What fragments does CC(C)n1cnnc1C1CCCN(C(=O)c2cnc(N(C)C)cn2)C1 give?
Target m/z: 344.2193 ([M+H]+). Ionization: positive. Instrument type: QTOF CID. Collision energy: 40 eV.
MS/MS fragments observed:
Tall (>30%): 95.061 [C5H7N2+] / 122.072 [C6H8N3+] / 150.066 [C7H8N3O+]
Medium (5-30%): 80.037 [C4H4N2+]
Short (<5%): 140.083 / 179.092 [C8H11N4O+]
Collision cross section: 186.4
